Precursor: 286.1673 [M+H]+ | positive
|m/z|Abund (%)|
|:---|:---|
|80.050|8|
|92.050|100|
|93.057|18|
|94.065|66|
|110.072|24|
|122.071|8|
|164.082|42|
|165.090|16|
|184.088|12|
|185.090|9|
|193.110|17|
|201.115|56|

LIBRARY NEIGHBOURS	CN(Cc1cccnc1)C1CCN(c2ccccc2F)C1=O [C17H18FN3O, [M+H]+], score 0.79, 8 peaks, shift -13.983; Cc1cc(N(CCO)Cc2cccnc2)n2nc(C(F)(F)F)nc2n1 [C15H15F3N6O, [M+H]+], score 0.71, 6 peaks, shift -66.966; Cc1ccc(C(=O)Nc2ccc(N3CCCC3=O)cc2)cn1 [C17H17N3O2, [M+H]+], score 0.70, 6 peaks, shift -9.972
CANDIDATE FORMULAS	C7H21ClFN9 (+2.7 ppm), C15H19N5O (+3.7 ppm), C11H24FNO6 (+4.4 ppm), C10H25FN3O3P (-6.1 ppm), C14H23NO5 (+8.4 ppm); 14 CHNOPSFCl formulas within 10 ppm
FORMULA	C15H19N5O
PRECURSOR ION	C15H20N5O+
GROUPS	lactam; tertiary amine; pyridine; pyrazole
SMILES	CN(Cc1cccnc1)C1CCN(c2cnn(C)c2)C1=O
INSTRUMENT	Bruker timsTOF Pro 2
COLLISION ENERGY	40 eV
